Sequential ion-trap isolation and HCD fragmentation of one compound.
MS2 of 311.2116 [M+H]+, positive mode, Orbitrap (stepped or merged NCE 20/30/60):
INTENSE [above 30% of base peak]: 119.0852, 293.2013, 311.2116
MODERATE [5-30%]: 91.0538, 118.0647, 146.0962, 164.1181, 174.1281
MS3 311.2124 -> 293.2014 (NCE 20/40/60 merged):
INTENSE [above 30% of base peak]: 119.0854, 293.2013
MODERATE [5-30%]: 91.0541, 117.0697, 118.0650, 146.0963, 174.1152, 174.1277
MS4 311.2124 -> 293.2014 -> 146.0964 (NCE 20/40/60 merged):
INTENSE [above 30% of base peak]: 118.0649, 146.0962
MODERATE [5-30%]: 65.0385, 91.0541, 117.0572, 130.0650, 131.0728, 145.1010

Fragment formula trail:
C20H27N2O+ -(H2O)-> C20H25N2+ -(C10H13N)-> C10H12N+
Top-ranked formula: C20H26N2O
Top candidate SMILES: Cc1ccc(C(O)CN2CCN(c3ccccc3C)CC2)cc1
Name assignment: 1-(4-METHYLPHENYL)-2-[4-(2-METHYLPHENYL)PIPERAZIN-1-YL]ETHAN-1-OL
